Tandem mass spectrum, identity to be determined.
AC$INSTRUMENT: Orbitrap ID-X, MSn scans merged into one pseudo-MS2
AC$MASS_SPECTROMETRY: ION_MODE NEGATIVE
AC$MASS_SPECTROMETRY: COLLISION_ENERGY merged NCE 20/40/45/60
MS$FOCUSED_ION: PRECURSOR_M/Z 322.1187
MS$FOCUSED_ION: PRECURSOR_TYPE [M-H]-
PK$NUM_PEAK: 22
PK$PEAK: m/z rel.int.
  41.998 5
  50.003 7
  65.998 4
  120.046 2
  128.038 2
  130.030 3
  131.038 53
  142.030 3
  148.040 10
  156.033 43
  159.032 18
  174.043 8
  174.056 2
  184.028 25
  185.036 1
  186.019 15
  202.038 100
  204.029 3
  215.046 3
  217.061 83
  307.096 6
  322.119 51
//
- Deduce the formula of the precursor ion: C18H16N3O3-
- Peaks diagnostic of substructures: 41.998 = cyanate
- Anyone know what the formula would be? C18H17N3O3
- Candidate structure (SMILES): COc1ccc2c(=O)c(C(=O)NCCc3ccccn3)c[nH]c2c1
